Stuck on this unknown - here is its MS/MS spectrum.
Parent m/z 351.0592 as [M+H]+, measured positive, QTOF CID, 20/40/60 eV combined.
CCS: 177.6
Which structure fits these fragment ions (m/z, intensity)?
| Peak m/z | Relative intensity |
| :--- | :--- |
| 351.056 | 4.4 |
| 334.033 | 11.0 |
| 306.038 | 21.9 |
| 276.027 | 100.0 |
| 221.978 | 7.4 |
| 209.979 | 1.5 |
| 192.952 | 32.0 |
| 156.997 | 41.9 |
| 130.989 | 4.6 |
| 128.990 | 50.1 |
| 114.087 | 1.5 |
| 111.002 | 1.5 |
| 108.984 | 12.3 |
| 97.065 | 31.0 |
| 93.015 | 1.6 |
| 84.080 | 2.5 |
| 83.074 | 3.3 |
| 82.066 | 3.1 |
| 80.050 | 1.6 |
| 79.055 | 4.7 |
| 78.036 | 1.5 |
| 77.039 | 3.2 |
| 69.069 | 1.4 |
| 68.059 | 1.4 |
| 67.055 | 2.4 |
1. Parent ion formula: C13H17ClFN2O4S+
2. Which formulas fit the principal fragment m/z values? 334.033 C13H14ClFNO4S+; 306.038 C12H14ClFNO3S+; 276.027 C11H12ClFNO2S+; 221.978 C7H6ClFNO2S+; 192.952 C6H3ClFO2S+; 128.990 C6H3ClF+; 108.984 C6H2Cl+; 97.065 C6H9O+
3. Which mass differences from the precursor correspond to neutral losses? H3N (ammonia) to 334.033; CH3NO (formamide (or NH3 + CO)) to 306.038
4. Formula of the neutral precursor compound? C13H16ClFN2O4S
5. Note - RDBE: 6
6. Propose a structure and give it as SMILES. NC(=O)C1(CNS(=O)(=O)c2ccc(F)c(Cl)c2)CCOCC1
7. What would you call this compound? 4-[(3-chloro-4-fluorobenzenesulfonamido)methyl]oxane-4-carboxamide
